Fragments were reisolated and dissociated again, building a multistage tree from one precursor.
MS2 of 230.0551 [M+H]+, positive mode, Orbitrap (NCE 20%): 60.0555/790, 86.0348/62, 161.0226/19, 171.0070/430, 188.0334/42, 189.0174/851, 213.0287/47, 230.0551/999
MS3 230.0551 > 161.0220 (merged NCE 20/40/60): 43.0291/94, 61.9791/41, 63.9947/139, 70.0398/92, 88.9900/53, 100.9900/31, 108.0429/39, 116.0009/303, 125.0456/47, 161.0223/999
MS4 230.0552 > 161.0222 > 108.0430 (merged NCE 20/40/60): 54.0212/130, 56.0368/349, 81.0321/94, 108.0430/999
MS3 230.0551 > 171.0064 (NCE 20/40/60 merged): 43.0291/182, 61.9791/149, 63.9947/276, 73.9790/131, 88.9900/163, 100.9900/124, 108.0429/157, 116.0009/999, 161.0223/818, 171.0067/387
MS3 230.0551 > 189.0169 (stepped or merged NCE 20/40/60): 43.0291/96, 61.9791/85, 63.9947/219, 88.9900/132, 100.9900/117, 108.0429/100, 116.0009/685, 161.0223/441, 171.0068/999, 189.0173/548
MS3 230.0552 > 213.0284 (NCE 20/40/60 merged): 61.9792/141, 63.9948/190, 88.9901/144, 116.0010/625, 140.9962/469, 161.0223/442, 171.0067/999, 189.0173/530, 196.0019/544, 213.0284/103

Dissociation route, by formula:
C6H9ClN7O+ -(CH5N3)-> C5H4ClN4O+
C6H9ClN7O+ -(C3H5)-> C3H4ClN7O+
C6H9ClN7O+ -(H3N)-> C6H6ClN6O+
- What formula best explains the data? C6H8ClN7O
- Structure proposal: NC(N)=NC(=O)c1nc(Cl)c(N)nc1N
- Name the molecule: Amiloride
